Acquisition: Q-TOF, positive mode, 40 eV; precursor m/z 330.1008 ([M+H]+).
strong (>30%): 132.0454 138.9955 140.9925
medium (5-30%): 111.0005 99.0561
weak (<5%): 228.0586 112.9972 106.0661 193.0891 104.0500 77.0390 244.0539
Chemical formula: C17H16ClN3O2
Suggested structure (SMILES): O=C(Nc1ccccc1CN1CCNC1=O)c1ccccc1Cl
